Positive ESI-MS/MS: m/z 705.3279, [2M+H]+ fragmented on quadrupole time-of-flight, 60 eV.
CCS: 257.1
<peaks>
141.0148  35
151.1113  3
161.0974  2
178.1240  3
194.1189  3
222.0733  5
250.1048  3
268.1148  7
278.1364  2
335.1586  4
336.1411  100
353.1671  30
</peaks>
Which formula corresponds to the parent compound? C18H22F2N2O3. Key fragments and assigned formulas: 353.1671 C18H23F2N2O3+, 336.1411 C18H20F2NO3+, 268.1148 C14H16F2NO2+, 141.0148 C7H3F2O+. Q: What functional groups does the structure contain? amide, benzene ring, piperidine, aryl fluoride. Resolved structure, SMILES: NC(=O)C1CCOC1CC1CCN(C(=O)c2cc(F)ccc2F)CC1.
